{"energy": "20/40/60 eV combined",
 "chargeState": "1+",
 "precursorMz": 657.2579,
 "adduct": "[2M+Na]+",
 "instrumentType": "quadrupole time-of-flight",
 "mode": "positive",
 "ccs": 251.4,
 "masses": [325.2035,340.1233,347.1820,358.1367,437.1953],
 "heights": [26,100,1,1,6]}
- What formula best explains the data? C17H17F2N3O
- Label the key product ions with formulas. 340.1233 C17H17F2N3NaO+
- Unsaturation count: 10
